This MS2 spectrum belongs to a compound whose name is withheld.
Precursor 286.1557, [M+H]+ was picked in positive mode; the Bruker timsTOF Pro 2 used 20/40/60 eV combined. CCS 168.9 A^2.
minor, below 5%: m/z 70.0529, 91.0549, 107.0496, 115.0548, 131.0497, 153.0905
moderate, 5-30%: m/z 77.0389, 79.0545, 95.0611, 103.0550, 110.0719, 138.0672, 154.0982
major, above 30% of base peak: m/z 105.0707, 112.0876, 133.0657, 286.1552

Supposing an [M+H]+ ion, M works out to 286.1557 - 1.0073 = 285.1484 Da.
Accurate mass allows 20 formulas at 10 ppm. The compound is C16H19N3O2 (+2.4 ppm, 9 rings plus double bonds).
Product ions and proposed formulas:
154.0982 C7H12N3O+, loss of C9H8O
138.0672 C6H8N3O+, loss of C10H12O
133.0657 C9H9O+, loss of C7H11N3O
112.0876 C5H10N3+, loss of C11H10O2
105.0707 C8H9+, loss of C8H11N3O2
103.0550 C8H7+, loss of C8H13N3O2
95.0611 C5H7N2+, loss of C11H13NO2
79.0545 C6H7+, loss of C10H13N3O2
77.0389 C6H5+, loss of C10H15N3O2; phenyl
Interpreted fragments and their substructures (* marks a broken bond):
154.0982 *CC(=O)Nc1c(C)n[nH]c1C
138.0672 *C(=O)Nc1c(C)n[nH]c1C
133.0657 *C1CCOc2ccccc21
112.0876 *Nc1c(C)n[nH]c1C
These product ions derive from Cc1n[nH]c(C)c1NC(=O)CC1CCOc2ccccc21, molecular formula C16H19N3O2.
